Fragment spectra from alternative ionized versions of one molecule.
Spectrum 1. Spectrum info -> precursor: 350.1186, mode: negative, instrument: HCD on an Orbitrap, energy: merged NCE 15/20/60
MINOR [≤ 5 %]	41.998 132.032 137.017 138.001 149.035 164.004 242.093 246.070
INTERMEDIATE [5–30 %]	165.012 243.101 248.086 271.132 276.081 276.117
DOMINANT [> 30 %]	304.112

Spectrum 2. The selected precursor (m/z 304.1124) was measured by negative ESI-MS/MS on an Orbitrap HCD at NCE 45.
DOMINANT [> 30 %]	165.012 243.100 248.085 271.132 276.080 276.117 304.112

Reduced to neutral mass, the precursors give 305.1204 from 350.1186 as [M+HCOO]-; 305.1197 from 304.1124 as [M-H]-.
{"formula": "C15H19N3O2S", "fragments": "from the [M-H]- precursor, 276.117 C14H18N3OS-; 276.080 C13H14N3O2S-; 271.132 C15H17N3O2-; 243.100 C13H13N3O2-; 165.012 C7H5N2OS-", "smiles": "CCC1(CNC(=O)c2cnc3c(c2)NC(=O)CS3)CCC1"}
